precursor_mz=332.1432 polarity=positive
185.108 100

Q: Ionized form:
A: [M+H]+
Q: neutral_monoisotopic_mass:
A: 331.1354
Q: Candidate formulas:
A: C17H21N3O2S (+1.4 ppm), C11H27Cl2N5S (-1.5 ppm), C10H18FN9OS (+6.1 ppm), C17H18FN3O3 (+8.2 ppm); 51 CHNOPSFCl formulas within 10 ppm
Q: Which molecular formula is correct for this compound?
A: C17H21N3O2S
Q: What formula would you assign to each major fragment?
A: 185.108 C12H13N2+
Q: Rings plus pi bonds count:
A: 9
Q: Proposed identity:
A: N-cyclopropyl-2-{[4-(3,5-dimethyl-1H-pyrazol-1-yl)phenyl]methanesulfinyl}acetamide
Q: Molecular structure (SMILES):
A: Cc1cc(C)n(-c2ccc(CS(=O)CC(=O)NC3CC3)cc2)n1
Q: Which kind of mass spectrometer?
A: Bruker timsTOF Pro 2
Q: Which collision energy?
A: 20 eV
Q: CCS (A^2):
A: 170.2
